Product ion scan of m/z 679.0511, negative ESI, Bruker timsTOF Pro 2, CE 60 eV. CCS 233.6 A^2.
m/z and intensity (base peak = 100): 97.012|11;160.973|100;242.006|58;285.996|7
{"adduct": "[2M-H]-", "formula": "C12H12N4O4S2", "smiles": "Cc1sc(C(=O)O)cc1S(=O)(=O)Nc1ccn(CCC#N)n1", "name": "4-{[1-(2-cyanoethyl)-1H-pyrazol-3-yl]sulfamoyl}-5-methylthiophene-2-carboxylic acid"}
